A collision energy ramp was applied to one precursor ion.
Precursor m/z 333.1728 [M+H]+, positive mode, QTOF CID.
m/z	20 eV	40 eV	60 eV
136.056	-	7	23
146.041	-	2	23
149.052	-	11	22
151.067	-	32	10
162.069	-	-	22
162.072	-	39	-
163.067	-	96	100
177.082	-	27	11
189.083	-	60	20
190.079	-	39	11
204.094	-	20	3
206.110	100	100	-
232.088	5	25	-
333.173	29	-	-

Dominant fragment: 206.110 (C11H13FN3+) at low energy, 163.067 (C9H8FN2+) at high energy.
Fragments	232.088 C12H11FN3O+; 206.110 C11H13FN3+; 204.094 C11H11FN3+; 190.079 C10H9FN3+; 189.083 C11H10FN2+; 177.082 C10H10FN2+; 163.067 C9H8FN2+; 162.072 C10H9FN+
Formula	C17H21FN4O2
Smiles	c1(F)cccc(N2CCN(C(=O)NCC3CCCO3)CC2)c1C#N
